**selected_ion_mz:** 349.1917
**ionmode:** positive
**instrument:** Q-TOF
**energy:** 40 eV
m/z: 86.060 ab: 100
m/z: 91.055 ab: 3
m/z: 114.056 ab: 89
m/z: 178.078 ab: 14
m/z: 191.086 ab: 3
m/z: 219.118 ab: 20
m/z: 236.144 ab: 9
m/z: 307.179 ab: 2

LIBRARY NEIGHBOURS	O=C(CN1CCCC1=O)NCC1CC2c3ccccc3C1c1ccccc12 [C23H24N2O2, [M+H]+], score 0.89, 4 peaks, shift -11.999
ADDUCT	[M+H]+
NEUTRAL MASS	348.1838
FORMULA	C22H24N2O2
FRAGMENTS	236.144 C17H18N+; 219.118 C17H15+; 178.078 C14H10+; 114.056 C5H8NO2+; 86.060 C4H8NO+
DIAGNOSTIC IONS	91.055 = benzyl/tropylium
GROUPS	amide; benzene ring
SMILES	CC(=O)N(C)CC(=O)NCC1CC2c3ccccc3C1c1ccccc12
